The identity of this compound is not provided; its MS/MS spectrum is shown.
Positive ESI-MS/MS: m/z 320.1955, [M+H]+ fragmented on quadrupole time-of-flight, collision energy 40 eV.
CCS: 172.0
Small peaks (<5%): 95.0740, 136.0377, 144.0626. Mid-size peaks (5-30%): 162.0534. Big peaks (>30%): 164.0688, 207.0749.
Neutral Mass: 319.1871
Precursor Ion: C15H25F3N3O+
Fragments: 207.0749 C8H10F3N2O+; 164.0688 C7H9F3N+; 162.0534 C7H7F3N+
Formula: C15H24F3N3O
Rdbe: 4
Groups: secondary amine, urea, piperidine, pyrrolidine, trifluoromethyl
Smiles: CC1(C)CN(C(=O)NCC23CNCC2(C(F)(F)F)C3)C1(C)C
